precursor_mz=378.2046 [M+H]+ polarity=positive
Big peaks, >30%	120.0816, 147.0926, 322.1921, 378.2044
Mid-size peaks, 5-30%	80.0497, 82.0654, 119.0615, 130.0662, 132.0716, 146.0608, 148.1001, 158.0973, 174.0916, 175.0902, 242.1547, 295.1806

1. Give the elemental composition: C20H23N7O
2. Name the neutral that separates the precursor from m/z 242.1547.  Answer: C4H4N6
3. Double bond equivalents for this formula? 13
4. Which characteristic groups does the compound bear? amide, benzene ring, piperidine
5. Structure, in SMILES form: Cc1cccc2c1N(C(=O)C1CCN(c3ccc4nnnn4n3)CC1)CCC2
6. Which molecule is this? 8-methyl-1-(1-{[1,2,3,4]tetrazolo[1,5-b]pyridazin-6-yl}piperidine-4-carbonyl)-1,2,3,4-tetrahydroquinoline
7. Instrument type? Bruker timsTOF Pro 2
8. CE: stepped 20/40/60 eV
9. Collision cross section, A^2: 194.5
